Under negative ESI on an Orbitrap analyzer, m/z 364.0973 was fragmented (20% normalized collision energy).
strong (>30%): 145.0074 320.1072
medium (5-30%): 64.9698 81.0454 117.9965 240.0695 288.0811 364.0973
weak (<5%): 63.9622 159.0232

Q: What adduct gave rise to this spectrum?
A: [M-H]-
Q: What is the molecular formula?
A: C16H19N3O5S
Q: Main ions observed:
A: 320.1072 C15H18N3O3S-; 145.0074 C4H5N2O2S-; 64.9698 HO2S-
Q: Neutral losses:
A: CO2 (carbon dioxide) to 320.1072
Q: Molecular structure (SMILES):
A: COc1cccc(C2CCCN2S(=O)(=O)c2cnn(CC(=O)O)c2)c1
